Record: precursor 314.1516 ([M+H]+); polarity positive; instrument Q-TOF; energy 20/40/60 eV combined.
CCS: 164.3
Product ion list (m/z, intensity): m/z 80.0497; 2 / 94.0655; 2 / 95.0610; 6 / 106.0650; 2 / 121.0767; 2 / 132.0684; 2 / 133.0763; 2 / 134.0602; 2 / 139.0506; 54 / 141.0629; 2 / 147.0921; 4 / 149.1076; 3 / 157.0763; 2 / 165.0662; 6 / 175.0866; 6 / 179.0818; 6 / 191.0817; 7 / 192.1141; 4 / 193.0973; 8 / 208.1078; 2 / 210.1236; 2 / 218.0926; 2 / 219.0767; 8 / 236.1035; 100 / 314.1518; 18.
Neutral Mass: 313.1438
Formula: C14H20FN3O4
Rdbe: 6
Groups: carboxylic acid, carbamate, piperidine, pyrazole
Smiles: Cn1nc(C2CCCN(C(=O)OCCCF)C2)cc1C(=O)O
